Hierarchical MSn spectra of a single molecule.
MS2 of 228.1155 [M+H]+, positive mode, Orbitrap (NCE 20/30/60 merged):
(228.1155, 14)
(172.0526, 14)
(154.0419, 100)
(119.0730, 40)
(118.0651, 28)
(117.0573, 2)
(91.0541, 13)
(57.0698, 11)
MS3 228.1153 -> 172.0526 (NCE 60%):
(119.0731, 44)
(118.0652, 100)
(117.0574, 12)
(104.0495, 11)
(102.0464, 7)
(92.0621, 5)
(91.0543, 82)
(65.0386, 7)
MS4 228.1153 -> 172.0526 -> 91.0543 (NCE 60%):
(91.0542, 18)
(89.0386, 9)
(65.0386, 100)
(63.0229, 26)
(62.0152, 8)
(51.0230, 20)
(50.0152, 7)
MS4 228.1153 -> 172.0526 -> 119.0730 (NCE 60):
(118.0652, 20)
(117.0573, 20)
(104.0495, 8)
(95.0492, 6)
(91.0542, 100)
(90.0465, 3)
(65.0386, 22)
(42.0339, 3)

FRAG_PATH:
C12H19ClNO+ -(C4H8)-> C8H11ClNO+ -(CH4ClNO)-> C7H7+
C12H19ClNO+ -(C4H8)-> C8H11ClNO+ -(ClH2O)-> C8H9N+
Molecular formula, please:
C12H18ClNO
Which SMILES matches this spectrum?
C(O)(CNC(C)(C)C)c1ccccc1Cl
